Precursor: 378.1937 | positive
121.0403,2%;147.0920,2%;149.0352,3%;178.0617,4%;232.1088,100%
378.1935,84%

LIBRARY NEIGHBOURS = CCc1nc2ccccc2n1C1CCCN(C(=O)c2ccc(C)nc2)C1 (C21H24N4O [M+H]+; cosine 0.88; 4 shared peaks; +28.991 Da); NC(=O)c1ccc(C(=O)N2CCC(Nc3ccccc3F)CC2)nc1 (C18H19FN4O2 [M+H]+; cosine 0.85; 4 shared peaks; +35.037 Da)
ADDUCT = [M+H]+
NEUTRAL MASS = 377.1852
FORMULA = C21H23N5O2
SMILES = CCc1nc2ccccc2n1C1CCCN(C(=O)c2ccc(C(N)=O)cn2)C1
INSTRUMENT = Bruker timsTOF Pro 2
COLLISION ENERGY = 20 eV
CCS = 196.9
